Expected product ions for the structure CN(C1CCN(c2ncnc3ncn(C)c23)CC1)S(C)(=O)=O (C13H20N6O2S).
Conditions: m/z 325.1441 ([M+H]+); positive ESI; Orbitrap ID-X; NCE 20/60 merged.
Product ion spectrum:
s [>30%]: 325.1459 176.0931 [C8H10N5+] 162.0773 [C7H8N5+]. m [5-30%]: 226.0976 84.0806 [C5H10N+] 134.0586 [C6H6N4+] 214.0977 217.1197 [C10H13N6+] 160.0392 148.0617 [C6H6N5+] 149.0694 [C6H7N5+] 252.1130.
